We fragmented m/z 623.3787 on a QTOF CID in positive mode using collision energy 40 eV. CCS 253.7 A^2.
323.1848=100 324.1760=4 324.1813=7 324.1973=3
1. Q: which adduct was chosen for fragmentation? [2M+Na]+
2. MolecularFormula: C17H24N4O
3. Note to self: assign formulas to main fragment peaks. 323.1848 C17H24N4NaO+
